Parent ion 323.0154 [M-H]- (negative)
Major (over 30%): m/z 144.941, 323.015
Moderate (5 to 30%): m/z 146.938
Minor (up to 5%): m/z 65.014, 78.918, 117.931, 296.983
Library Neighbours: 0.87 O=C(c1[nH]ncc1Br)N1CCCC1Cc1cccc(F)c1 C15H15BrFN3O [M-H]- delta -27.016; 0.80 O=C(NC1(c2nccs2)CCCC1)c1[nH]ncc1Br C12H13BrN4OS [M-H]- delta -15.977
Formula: C12H13BrN4O2
Groups: amide, pyridine, pyrazole, aryl bromide
Smiles: CCOc1ncccc1CNC(=O)c1[nH]ncc1Br
Instrument: Bruker timsTOF Pro 2
Collision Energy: 20 eV
Ccs: 170.2
